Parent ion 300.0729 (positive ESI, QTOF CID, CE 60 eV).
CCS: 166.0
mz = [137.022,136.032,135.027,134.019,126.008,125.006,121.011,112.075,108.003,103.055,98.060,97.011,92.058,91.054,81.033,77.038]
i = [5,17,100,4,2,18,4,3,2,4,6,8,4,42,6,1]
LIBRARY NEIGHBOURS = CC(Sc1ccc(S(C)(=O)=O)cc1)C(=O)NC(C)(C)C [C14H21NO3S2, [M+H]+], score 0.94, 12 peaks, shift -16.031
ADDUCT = [M+H]+
NEUTRAL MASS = 299.0650
FORMULA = C13H17NO3S2
PRECURSOR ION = C13H18NO3S2+
FRAGMENTS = 135.027 C8H7S+; 125.006 C6H5OS+; 97.011 C5H5S+
SMILES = C=CCNC(=O)C(C)Sc1ccc(S(C)(=O)=O)cc1
NAME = 2-[(4-methanesulfonylphenyl)sulfanyl]-N-(prop-2-en-1-yl)propanamide
